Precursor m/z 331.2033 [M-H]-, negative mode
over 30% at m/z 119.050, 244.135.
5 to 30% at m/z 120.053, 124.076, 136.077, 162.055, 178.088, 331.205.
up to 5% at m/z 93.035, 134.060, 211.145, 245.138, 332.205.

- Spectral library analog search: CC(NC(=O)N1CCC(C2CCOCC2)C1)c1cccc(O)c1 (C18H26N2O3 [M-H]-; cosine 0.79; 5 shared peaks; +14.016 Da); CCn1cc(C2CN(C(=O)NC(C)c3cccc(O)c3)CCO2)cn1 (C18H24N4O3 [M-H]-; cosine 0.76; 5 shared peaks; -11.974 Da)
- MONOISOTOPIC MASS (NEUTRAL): 332.2100
- What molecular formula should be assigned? C19H28N2O3
- Major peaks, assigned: 244.135 C15H18NO2-, 178.088 C10H12NO2-, 162.055 C9H8NO2-, 136.077 C8H10NO-, 124.076 C7H10NO-, 119.050 C8H7O-
- Compound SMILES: CC(NC(=O)CC1(N2CCOCC2)CCCC1)c1cccc(O)c1
- Instrument: Bruker timsTOF Pro 2
- Energy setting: 40 eV
- Collision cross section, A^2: 180.6
